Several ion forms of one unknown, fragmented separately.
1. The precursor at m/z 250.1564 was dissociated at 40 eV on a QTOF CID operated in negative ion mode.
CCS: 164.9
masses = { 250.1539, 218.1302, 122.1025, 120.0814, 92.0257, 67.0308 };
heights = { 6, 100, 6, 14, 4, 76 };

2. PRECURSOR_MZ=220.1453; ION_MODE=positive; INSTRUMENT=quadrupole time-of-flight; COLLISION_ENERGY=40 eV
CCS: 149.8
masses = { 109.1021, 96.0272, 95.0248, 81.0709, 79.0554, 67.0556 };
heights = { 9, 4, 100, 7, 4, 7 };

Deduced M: 251.1637 from 250.1564 as [M-H]-; 251.1642 from 220.1453 as [M+H-CH3OH]+.
Which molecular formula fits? C13H21N3O2. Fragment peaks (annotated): from the [M-H]- precursor, 218.1302 C12H16N3O-; 120.0814 C8H10N-; 92.0257 C4H2N3-; 67.0308 C3H3N2-. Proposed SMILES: COC1(CNC(=O)c2cc[nH]n2)CCC(C)CC1.
